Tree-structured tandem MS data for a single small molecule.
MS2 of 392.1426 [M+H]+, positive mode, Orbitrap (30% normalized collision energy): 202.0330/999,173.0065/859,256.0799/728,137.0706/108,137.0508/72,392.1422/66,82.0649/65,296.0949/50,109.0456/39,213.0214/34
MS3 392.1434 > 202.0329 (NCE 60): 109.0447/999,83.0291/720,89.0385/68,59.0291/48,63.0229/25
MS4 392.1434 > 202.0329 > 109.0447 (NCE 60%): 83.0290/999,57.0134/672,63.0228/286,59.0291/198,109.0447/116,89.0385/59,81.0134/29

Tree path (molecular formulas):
C19H23FN3O3S+ -(C11H14N2O)-> C8H9FNO2S+ -(CH3NO2S)-> C7H6F+
{"formula": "C19H22FN3O3S", "smiles": "Cc1cc(F)ccc1S(=O)(=O)N1CCC(COc2ccc(C3CC3)nn2)C1"}
